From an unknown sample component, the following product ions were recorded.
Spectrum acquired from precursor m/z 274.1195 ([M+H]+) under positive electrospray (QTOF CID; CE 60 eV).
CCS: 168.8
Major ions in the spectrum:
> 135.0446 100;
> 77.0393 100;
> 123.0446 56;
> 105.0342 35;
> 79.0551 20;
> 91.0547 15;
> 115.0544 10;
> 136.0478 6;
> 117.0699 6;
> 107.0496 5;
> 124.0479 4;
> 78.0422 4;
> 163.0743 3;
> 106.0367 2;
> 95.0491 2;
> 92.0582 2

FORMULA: C14H15N3O3
SMILES: Oc1cc(NCc2ccc3c(c2)OCCCO3)ncn1
